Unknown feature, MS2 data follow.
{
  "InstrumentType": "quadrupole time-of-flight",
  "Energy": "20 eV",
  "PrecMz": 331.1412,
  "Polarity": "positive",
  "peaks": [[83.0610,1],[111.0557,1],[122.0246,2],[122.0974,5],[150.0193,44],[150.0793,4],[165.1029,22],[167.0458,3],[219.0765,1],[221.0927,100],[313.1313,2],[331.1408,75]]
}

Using [M+H]+, the arithmetic 331.1412 - 1.0073 gives 330.1339 Da for M.
10 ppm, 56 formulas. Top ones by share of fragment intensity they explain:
C13H19FN4O5 -0.1 ppm, 99%
C16H18N4O4 +3.4 ppm, 100%
C11H19ClN8O2 +6.0 ppm, 100%
C10H19N8O3P +6.5 ppm, 100%
Equal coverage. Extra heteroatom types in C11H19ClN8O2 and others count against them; C16H18N4O4 stands (+3.4 ppm, RDBE 10).
Annotated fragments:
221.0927 C11H13N2O3+, loss of C5H6N2O
167.0458 C7H7N2O3+, loss of C9H12N2O
165.1029 C9H13N2O+, loss of C7H6N2O3
150.0793 C8H10N2O+, loss of C8H9N2O3
150.0193 C7H4NO3+, loss of C9H15N3O
Bond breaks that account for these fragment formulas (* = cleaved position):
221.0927 *C(NC(=O)c1cncc(C(=O)O)c1)C(C)C
167.0458 *NC(=O)c1cncc(C(=O)O)c1
165.1029 *C(c1nc(C2CC2)no1)C(C)C
150.0193 *C(=O)c1cncc(C(=O)O)c1
The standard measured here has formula C16H18N4O4 and structure CC(C)C(NC(=O)c1cncc(C(=O)O)c1)c1nc(C2CC2)no1.
